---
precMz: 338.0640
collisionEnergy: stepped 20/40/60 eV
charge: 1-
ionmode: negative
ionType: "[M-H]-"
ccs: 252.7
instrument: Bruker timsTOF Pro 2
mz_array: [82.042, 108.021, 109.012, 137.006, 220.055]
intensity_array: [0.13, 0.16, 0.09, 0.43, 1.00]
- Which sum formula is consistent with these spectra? C14H17N3O3S2
- Main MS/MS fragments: 220.055 C10H10N3OS-, 137.006 C7H5OS-, 109.012 C6H5S-, 108.021 C4H2N3O-, 82.042 C3H4N3-
- Assign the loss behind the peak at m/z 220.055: C4H6O2S
- Resolved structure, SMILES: Cc1ccc(CC(=O)Nc2ccnn2C2CCS(=O)(=O)C2)s1
